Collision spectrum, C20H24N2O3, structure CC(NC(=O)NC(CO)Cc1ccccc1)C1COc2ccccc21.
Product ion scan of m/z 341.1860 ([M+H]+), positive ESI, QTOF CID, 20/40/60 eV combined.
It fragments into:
- (91.0543,100.0) = C7H7+
- (105.0701,5.7) = C8H9+
- (115.0544,3.2) = C9H7+
- (117.0701,39.0) = C9H9+
- (134.0965,2.6) = C9H12N+
- (147.0808,12.7) = C10H11O+
- (152.1075,85.0) = C9H14NO+
- (164.1077,5.0) = C10H14NO+
- (341.1855,3.6) = C20H25N2O3+
